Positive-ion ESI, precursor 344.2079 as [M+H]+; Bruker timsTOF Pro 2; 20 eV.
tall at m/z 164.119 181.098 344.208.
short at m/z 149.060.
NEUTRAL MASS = 343.2008
FORMULA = C18H25N5O2
FRAGMENTS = 181.098 C9H13N2O2+, 164.119 C9H14N3+
GROUPS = amide; piperidine; pyrazole; pyrimidine
SMILES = CC(C)Cn1[nH]c(CC(=O)N2CCCC(c3ncccn3)C2)cc1=O
